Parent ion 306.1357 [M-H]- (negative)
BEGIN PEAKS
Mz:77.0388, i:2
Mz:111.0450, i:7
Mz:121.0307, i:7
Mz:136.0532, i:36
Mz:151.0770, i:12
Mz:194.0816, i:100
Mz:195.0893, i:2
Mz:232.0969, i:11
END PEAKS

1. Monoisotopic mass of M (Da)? 307.1420
2. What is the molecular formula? C16H21NO5
3. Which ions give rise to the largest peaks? 232.0969 C13H14NO3-; 194.0816 C10H12NO3-; 151.0770 C9H11O2-; 136.0532 C8H8O2-; 121.0307 C7H5O2-
4. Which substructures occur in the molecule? carboxylic acid, amide, methoxy, benzene ring
5. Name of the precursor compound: 3-cyclopropyl-3-[(3,5-dimethoxy-4-methylphenyl)formamido]propanoic acid
6. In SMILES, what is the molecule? COc1cc(C(=O)NC(CC(=O)O)C2CC2)cc(OC)c1C
7. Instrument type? Bruker timsTOF Pro 2
8. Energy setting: 40 eV
9. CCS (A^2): 181.4
